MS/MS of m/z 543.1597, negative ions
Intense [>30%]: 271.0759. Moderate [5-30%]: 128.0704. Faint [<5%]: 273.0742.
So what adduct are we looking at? [2M-H]-
Deduce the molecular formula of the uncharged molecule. C11H16N2O4S
Annotated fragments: 271.0759 C11H15N2O4S-; 128.0704 C6H10NO2-
What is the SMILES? CC1(C(=O)O)CCCN1C(=O)CN1CSCC1=O
MS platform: Bruker timsTOF Pro 2
Collision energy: 20/40/60 eV combined
Collision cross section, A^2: 216.1
